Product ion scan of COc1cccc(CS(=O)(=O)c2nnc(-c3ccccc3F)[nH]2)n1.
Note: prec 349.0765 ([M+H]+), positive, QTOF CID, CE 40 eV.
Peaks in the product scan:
# BIG PEAKS (30-100%)
122.0606, 123.0687
# MID-SIZE PEAKS (5-30%)
77.0396, 79.0550, 80.0503, 91.0425, 94.0661, 107.0372, 108.0450, 123.0256, 138.0556, 164.0626
# SMALL PEAKS (0-5%)
79.0424, 92.0500, 140.0712
